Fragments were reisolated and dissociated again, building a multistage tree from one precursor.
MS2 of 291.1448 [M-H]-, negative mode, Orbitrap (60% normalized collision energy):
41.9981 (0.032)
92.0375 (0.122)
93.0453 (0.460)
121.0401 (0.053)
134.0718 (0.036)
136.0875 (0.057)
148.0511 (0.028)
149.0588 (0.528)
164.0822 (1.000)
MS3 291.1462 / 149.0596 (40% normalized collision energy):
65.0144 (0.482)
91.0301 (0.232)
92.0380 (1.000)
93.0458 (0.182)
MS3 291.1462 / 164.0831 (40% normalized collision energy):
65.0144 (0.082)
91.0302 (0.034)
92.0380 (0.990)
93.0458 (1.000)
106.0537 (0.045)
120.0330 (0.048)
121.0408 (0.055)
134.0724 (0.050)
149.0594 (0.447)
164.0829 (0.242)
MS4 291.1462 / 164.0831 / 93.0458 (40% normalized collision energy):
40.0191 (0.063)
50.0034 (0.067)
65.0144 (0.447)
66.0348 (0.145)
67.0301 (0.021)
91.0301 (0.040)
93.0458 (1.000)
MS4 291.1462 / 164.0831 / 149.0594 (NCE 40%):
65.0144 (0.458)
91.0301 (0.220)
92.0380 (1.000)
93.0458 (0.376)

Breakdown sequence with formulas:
C14H19N4O3-, minus C7H12NO2 gives C7H7N3O-
C14H19N4O3-, minus C6H9NO2 gives C8H10N3O-, minus C3H5NO gives C5H5N2-
C14H19N4O3-, minus C6H9NO2 gives C8H10N3O-, minus CH3 gives C7H7N3O-
formula: C14H20N4O3
smiles: CN(C)C(=O)c1cc(NC(=O)NC2(C)CCOC2)ccn1
